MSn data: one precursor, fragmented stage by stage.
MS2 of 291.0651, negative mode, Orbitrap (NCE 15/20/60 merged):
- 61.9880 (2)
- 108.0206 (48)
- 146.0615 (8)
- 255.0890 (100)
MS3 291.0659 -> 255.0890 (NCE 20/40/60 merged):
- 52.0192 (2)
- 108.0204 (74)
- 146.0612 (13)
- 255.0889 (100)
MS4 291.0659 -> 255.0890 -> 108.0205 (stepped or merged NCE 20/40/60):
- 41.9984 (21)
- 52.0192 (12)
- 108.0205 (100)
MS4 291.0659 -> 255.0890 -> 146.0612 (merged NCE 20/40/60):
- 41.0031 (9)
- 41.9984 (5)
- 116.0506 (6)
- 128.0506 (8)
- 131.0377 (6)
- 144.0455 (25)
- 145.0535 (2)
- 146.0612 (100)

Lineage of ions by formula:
C13H12ClN4O2- -(ClH)-> C13H11N4O2- -(C9H9NO)-> C4H2N3O-
C13H12ClN4O2- -(ClH)-> C13H11N4O2- -(C4H3N3O)-> C9H8NO-
1. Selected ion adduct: [M+Cl]-
2. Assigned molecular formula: C13H12N4O2
3. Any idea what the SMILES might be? O=C1CCc2cc(C(=O)Nc3ccn[nH]3)ccc2N1
